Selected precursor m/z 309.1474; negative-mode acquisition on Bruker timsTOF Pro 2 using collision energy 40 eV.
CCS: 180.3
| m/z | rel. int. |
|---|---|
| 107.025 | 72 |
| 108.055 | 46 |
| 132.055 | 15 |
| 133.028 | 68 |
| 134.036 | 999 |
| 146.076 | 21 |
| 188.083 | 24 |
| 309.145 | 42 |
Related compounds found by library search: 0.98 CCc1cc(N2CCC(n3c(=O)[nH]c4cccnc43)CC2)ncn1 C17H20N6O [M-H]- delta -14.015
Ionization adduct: [M-H]-
Candidate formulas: C16H18N6O (+1.5 ppm), C13H19FN6O2 (-2.2 ppm), C12H26N2O5S (-5.1 ppm); 31 CHNOPSFCl formulas within 10 ppm
Q: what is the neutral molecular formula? C16H18N6O
Identify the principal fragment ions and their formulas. 134.036 C6H4N3O-; 108.055 C5H6N3-
Structure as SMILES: Cc1cc(N2CCC(n3c(=O)[nH]c4cccnc43)CC2)ncn1
